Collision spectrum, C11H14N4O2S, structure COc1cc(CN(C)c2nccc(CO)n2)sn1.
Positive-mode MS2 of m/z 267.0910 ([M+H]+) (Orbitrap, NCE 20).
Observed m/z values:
m/z & RelativeIntensity \\
128.0163 & 0.952 \\
138.0661 & 0.063 \\
140.0817 & 0.622 \\
152.0816 & 0.084 \\
201.0772 & 0.043 \\
208.0540 & 0.022 \\
219.0878 & 0.071 \\
233.1035 & 0.068 \\
234.1114 & 0.143 \\
235.0651 & 0.029 \\
249.0803 & 0.035 \\
267.0911 & 1.000 \\
